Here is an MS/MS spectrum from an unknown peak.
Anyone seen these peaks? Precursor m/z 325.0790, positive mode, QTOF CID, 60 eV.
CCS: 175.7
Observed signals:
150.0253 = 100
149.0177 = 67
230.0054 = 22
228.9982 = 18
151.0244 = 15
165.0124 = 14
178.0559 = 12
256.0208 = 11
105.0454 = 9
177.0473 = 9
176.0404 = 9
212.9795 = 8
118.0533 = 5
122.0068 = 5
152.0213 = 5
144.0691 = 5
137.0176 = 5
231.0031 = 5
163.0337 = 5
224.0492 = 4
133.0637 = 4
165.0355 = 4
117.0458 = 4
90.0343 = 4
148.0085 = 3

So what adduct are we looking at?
[M+H]+
Mass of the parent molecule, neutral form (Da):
324.0715
Any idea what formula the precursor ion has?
C13H17N4O2S2+
For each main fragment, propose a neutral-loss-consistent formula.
256.0208 C9H10N3O2S2+, 230.0054 C7H8N3O2S2+, 228.9982 C7H7N3O2S2+, 212.9795 C7H5N2O2S2+, 178.0559 C9H10N2S+, 177.0473 C9H9N2S+, 176.0404 C9H8N2S+, 144.0691 C9H8N2+
Fragment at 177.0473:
C9H9N2S+
What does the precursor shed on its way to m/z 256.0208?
C4H7N
So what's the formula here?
C13H16N4O2S2
How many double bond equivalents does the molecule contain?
8
Structural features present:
nitrile, sulfonamide, thioether, benzene ring, imidazole
Can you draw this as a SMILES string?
CCn1c(SCCCC#N)nc2cc(S(N)(=O)=O)ccc21
